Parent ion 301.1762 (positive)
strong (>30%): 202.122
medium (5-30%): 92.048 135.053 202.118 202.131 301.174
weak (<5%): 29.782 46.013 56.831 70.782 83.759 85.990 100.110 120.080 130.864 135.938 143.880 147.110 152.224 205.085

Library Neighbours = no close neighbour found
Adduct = [M+H]+
Candidate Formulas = C15H28N2S2 (-1.6 ppm), C15H20N6O (-3.1 ppm), C14H27ClF2O2 (+7.2 ppm), C13H27F2O3P (+7.8 ppm), C13H25N4O2P (-8.6 ppm); 21 CHNOPSFCl formulas within 10 ppm
Formula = C15H20N6O
Fragments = 202.122 C13H16NO+; 135.053 C7H7N2O+; 120.080 C8H10N+; 92.048 C6H6N+
Smiles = O=C(NCc1nnn[nH]1)c1ccc(N2CCCCCC2)cc1
Name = 4-(azepan-1-yl)-N-[(1H-1,2,3,4-tetrazol-5-yl)methyl]benzamide
Instrument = Bruker timsTOF Pro 2
Collision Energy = 20/40/60 eV combined
Ccs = 242.6
